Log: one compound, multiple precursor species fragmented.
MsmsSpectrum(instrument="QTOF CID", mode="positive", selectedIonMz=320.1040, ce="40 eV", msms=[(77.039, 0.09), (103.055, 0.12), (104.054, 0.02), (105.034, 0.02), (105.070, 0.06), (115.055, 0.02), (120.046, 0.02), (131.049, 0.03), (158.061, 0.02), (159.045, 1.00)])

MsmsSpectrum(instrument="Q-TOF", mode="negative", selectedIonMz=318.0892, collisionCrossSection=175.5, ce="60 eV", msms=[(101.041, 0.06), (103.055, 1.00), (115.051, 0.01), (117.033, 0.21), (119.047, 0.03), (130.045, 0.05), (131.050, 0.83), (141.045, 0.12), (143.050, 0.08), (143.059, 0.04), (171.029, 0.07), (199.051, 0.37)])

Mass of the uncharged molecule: 319.0967 from 320.1040 as [M+H]+, 319.0965 from 318.0892 as [M-H]-.
{"formula": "C18H13N3O3", "fragments": "from the [M-H]- precursor, 130.045 C9H6O-; 103.055 C8H7-; 101.041 C8H5-", "smiles": "Cc1c(C(=O)Nc2nonc2-c2ccccc2)oc2ccccc12"}
